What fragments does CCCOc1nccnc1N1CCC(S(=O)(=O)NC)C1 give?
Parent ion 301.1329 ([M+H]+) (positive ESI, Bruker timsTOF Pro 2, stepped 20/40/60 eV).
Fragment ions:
**dominant, 30-100%** 164.0829 / 206.1298 / 301.1330
**intermediate, 5-30%** 135.0565 / 147.0572 / 149.0595 / 259.0868 / 270.0910
Ion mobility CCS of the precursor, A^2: 166.8
